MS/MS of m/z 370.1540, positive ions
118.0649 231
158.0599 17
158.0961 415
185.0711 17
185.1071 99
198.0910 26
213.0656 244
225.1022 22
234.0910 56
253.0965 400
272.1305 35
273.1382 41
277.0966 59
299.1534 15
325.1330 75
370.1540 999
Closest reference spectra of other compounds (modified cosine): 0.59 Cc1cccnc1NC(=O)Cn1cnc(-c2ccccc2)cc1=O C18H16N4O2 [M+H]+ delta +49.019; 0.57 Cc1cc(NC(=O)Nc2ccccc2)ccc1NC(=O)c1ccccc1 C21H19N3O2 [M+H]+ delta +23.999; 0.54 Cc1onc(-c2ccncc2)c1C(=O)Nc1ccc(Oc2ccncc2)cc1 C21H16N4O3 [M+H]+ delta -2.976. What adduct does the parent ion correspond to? [M+H]+. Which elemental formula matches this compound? C23H19N3O2. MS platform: Orbitrap ID-X. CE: 20% (normalized).
